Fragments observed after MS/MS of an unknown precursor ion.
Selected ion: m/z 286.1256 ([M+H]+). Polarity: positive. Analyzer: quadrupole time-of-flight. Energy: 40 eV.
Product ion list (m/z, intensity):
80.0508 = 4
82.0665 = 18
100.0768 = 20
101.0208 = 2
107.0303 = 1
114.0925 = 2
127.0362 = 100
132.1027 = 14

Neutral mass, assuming [M+H]+: 286.1256 - 1.0073 = 285.1183 Da.
formula_candidates=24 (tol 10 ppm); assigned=C14H17F2NO3; error=+2.4 ppm; rdbe=6
Fragment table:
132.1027 C6H14NO2+, loss of C8H4F2O
127.0362 C7H5F2+, loss of C7H13NO3
100.0768 C5H10NO+, loss of C9H8F2O2
82.0665 C5H8N+, loss of C9H10F2O3
Matched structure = 2-(2,6-difluorophenyl)-1-[(2S,4R)-2-(hydroxymethyl)-4-methoxypyrrolidin-1-yl]ethan-1-one, C14H17F2NO3, COC1CC(CO)N(C(=O)Cc2c(F)cccc2F)C1
